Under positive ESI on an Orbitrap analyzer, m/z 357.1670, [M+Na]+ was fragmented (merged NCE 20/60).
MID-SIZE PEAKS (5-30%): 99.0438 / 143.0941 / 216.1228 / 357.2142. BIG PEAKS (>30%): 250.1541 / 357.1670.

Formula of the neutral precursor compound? C19H26O5
NP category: Terpenoids > Sesquiterpenoids
Give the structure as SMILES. CC(C)C(=O)OC1C2C(CC(C)C3C=CC(=O)C31C)OC(=O)C2C
What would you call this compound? Arnicolide C
